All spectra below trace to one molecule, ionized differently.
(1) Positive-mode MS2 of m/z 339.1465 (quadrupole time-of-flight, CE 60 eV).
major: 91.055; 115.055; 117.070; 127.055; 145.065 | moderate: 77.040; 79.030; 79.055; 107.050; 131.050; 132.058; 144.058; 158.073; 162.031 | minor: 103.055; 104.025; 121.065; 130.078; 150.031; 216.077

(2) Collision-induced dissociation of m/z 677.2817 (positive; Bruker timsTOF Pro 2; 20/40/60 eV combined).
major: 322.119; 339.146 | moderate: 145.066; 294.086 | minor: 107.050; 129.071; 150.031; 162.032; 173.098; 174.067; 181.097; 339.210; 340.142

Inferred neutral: 338.1392 from 339.1465 as [M+H]+, 338.1372 from 677.2817 as [2M+H]+
1. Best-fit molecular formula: C18H18N4O3
2. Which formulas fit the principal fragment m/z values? from the [M+H]+ precursor, 145.065 C10H9O+, 127.055 C10H7+, 117.070 C9H9+, 115.055 C9H7+, 91.055 C7H7+
3. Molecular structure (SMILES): NC(=O)c1nccnc1C(=O)N1CCC2(CCc3ccccc3O2)C1
4. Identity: 3-({3,4-dihydrospiro[1-benzopyran-2,3'-pyrrolidin]-1'-yl}carbonyl)pyrazine-2-carboxamide
